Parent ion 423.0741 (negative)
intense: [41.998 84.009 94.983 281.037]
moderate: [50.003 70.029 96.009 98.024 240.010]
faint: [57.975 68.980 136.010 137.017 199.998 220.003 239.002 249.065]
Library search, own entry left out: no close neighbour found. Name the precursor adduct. [M-H]-. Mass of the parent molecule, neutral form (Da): 424.0817. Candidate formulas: C18H15F3N4O3S (-0.8 ppm), C13H25ClO11S (+1.8 ppm), C15H16F4N4O4S (-3.4 ppm), C11H22ClFN4O8S (-4.0 ppm); 143 CHNOPSFCl formulas within 5 ppm. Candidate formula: C18H15F3N4O3S. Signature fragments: 41.998 = cyanate. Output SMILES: Cc1nn(-c2cccc(C(F)(F)F)c2)c2sc(C(=O)NCC3CNC(=O)O3)cc12. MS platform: Orbitrap ID-X. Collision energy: 60% (normalized).
